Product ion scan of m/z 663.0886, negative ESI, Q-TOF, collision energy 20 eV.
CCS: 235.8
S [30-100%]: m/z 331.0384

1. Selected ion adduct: [2M-H]-
2. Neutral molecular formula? C15H12N2O5S
3. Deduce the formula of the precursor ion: C30H23N4O10S2-
